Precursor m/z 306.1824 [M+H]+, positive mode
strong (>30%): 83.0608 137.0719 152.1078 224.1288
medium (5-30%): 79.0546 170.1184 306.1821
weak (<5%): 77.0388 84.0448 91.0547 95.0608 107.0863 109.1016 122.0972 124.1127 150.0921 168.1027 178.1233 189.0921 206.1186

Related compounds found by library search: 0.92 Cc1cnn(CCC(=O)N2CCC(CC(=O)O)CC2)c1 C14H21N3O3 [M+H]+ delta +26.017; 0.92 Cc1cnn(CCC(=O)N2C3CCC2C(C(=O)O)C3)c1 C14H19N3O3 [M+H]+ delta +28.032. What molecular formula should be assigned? C16H23N3O3. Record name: 1-[3-(4-methyl-1H-pyrazol-1-yl)propanoyl]-octahydro-1H-cyclopenta[b]pyridine-4-carboxylic acid. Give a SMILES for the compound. Cc1cnn(CCC(=O)N2CCC(C(=O)O)C3CCCC32)c1. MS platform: Bruker timsTOF Pro 2. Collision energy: stepped 20/40/60 eV.
